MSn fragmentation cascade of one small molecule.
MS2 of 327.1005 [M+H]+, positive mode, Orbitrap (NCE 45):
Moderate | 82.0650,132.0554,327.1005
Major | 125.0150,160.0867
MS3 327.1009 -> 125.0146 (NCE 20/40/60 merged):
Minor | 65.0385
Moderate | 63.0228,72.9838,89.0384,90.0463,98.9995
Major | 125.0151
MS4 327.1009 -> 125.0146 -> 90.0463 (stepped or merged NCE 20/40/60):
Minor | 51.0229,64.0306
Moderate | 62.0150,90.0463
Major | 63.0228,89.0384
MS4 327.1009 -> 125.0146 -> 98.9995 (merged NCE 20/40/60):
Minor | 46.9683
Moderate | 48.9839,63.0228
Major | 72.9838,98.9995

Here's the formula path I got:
C17H16ClN4O+ -(C10H10N4O)-> C7H6Cl+ -(Cl)-> C7H6+
C17H16ClN4O+ -(C10H10N4O)-> C7H6Cl+ -(C2H2)-> C5H4Cl+
FORMULA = C17H15ClN4O
SMILES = O=C(NCc1ccc(Cl)cc1)c1ccc2nc(C3CC3)cn2n1
